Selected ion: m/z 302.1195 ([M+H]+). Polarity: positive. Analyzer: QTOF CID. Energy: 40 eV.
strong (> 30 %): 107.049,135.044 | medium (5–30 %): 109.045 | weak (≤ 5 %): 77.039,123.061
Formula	C17H16FNO3
Smiles	O=C(CCc1ccc(F)cc1)NCc1ccc(C(=O)O)cc1
